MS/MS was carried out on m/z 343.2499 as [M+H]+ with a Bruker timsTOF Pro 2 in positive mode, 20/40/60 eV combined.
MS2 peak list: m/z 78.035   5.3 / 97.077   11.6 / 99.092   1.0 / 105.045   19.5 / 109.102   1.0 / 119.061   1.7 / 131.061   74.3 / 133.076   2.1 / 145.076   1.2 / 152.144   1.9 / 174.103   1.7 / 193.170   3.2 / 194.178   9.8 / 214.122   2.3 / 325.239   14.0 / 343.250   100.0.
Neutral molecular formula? C20H30N4O. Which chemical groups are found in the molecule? alcohol; tertiary amine; pyridine; piperazine; imidazole. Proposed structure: CC1CCC(O)(CN2CCN(Cc3cn4ccccc4n3)CC2)CC1.
